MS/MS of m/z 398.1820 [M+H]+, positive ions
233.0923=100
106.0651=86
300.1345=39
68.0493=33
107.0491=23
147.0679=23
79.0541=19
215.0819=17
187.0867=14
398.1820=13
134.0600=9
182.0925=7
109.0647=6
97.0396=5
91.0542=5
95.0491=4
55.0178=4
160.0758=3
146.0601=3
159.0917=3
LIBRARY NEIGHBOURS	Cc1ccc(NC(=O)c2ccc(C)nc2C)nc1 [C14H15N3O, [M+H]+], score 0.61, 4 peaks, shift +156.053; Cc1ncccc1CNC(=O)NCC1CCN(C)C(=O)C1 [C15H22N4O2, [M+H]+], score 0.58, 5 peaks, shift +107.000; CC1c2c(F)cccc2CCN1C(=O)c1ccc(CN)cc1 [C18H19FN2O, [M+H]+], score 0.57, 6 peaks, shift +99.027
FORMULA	C20H23N5O4
SMILES	c1(N2N=C(C(=O)N3CC(O)CC3c3nnc(CC)o3)CCC2=O)cccc(C)c1
INSTRUMENT	Orbitrap ID-X
COLLISION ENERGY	NCE 20/30/60 merged
